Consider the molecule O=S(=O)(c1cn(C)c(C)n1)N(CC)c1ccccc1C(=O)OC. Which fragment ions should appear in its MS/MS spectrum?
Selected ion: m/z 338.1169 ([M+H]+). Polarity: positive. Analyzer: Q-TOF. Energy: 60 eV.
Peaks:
# Weak (up to 5%)
118.0653 [C8H8N+]	198.0671	213.0900
# Medium (5 to 30%)
77.0386 [C6H5+]	104.0496 [C7H6N+]	105.0336 [C7H5O+]	146.0606 [C9H8NO+]
# Strong (over 30%)
132.0449 [C8H6NO+]
CCS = 172.6
